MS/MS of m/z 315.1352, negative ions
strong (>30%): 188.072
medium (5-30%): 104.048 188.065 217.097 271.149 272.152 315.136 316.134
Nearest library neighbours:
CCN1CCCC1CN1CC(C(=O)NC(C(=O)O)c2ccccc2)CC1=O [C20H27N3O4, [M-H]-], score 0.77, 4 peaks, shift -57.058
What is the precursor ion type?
[M-H]-
How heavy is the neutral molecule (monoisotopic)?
316.1423
Molecular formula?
C17H20N2O4
Mass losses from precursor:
CO2 (carbon dioxide) to 271.149
SMILES:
O=C(O)c1cccc(CNC(=O)C2CC(=O)N(CC3CC3)C2)c1
MS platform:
Bruker timsTOF Pro 2
Which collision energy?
stepped 20/40/60 eV
CCS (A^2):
185.2
